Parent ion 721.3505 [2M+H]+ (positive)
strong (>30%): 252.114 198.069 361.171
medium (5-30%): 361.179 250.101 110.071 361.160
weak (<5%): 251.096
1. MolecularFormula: C20H20N6O
2. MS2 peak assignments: 361.179 C20H21N6O+; 252.114 C15H14N3O+; 110.071 C5H8N3+
3. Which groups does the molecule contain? benzene ring; piperidine; furan; pyrimidine
4. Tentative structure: CN(c1cccnn1)C1CCN(c2ncnc3c2oc2ccccc23)CC1
5. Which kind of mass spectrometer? Bruker timsTOF Pro 2
6. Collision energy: 60 eV
